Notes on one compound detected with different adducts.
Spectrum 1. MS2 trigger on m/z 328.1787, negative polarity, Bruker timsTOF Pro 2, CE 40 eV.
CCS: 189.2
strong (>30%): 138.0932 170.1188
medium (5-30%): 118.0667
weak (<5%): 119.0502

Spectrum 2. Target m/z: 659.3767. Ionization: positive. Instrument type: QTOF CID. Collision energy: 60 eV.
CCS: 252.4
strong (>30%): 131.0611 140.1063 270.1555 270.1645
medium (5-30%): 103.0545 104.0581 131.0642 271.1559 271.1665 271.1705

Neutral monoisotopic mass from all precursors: 329.1860 from 328.1787 as [M-H]-; 329.1847 from 659.3767 as [2M+H]+.
- Which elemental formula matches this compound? C17H23N5O2
- Top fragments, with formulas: from the [M-H]- precursor, 170.1188 C9H16NO2-, 138.0932 C8H12NO-, 119.0502 C8H7O-, 118.0667 C8H8N-
- Give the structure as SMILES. COC1CCC(CC(=O)NCc2ccc(-c3nnn[nH]3)cc2)CC1
- What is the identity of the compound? 2-(4-methoxycyclohexyl)-N-{[4-(1H-1,2,3,4-tetrazol-5-yl)phenyl]methyl}acetamide
